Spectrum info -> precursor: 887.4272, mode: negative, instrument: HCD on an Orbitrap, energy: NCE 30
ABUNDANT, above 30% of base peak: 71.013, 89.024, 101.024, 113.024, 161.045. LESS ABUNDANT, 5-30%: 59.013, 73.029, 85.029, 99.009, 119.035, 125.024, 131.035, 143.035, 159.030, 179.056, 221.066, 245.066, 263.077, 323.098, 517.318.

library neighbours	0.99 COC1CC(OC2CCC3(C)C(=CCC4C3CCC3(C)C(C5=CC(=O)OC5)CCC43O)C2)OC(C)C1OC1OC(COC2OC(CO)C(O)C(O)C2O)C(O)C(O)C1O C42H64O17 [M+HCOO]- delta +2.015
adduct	[M+HCOO]-
formula	C42H66O17
fragments	161.045 C6H9O5-, 113.024 C5H5O3-, 101.024 C4H5O3-, 89.024 C3H5O3-, 71.013 C3H3O2-
rdbe	10
smiles	C12CCC3(C)C(C4=CC(=O)OC4)CCC3(O)C1CCC1CC(OC3CC(OC)C(OC4OC(COC5OC(CO)C(O)C(O)C5O)C(O)C(O)C4O)C(C)O3)CCC12C
name	Echujin
reported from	Nerium oleander
